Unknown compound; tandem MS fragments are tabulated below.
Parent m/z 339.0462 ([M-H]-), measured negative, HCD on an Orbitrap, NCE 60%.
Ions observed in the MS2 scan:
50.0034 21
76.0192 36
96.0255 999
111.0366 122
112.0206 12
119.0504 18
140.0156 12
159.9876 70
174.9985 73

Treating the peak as [M-H]- leaves a neutral of 339.0462 + 1.0073 = 340.0535 Da.
Formula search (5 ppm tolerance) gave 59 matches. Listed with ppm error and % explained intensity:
C13H11F2N4O3P -0.6 ppm, 100%
C14H13FN2O5S +1.6 ppm, 100%
C11H14F2N2O6S -1.7 ppm, 100%
C12H15F3N2O2S2 +2.3 ppm, 100%
C16H10FN4O2P +2.8 ppm, 100%
On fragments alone C14H13FN2O5S and C13H11F2N4O3P are a draw. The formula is C14H13FN2O5S (+1.6 ppm, RDBE 9).
Given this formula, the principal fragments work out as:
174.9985 C5H4FN2O2S-, loss of C9H8O3
159.9876 C5H3FNO2S-, loss of C9H9NO3
96.0255 C5H3FN-, loss of C9H9NO5S
76.0192 C5H2N-, loss of C9H10FNO5S
The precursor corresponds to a C14H13FN2O5S species with structure O=C(O)C(Cc1ccc(O)cc1)NS(=O)(=O)c1cncc(F)c1.
